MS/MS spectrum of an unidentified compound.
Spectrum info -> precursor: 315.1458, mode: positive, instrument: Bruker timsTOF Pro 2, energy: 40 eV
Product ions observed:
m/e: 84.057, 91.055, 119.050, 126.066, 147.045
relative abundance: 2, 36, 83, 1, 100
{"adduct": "[M+H]+", "neutral_mass": "314.1379", "precursor_ion": "C16H19N4O3+", "fragments": "147.045 C9H7O2+, 119.050 C8H7O+, 91.055 C7H7+", "diagnostic_ions": "91.055 = benzyl/tropylium", "formula": "C16H18N4O3", "smiles": "C(=O)(c1ccc2c(c1)COC2)N1CCOCC1c1ncnn1C"}
